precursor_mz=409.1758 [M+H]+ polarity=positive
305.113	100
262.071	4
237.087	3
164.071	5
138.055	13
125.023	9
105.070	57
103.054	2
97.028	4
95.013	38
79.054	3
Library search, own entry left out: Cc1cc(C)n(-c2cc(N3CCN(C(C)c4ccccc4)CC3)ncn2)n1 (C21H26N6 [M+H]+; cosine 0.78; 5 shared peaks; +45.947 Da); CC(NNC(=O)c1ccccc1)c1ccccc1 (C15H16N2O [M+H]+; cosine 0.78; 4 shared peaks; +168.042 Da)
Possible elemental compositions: C23H24N2O5 (0.0 ppm), C13H28ClF3N6OS (-0.2 ppm), C12H26ClN10O2P (+4.6 ppm); 71 CHNOPSFCl formulas within 5 ppm
Formula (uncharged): C23H24N2O5
Give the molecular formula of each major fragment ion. 305.113 C15H17N2O5+, 138.055 C7H8NO2+, 125.023 C6H5O3+, 105.070 C8H9+, 95.013 C5H3O2+
Resolved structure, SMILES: CC(Oc1coc(CN2CCN(C(=O)c3ccco3)CC2)cc1=O)c1ccccc1
Instrument: Orbitrap ID-X
Collision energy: merged NCE 15/20/60
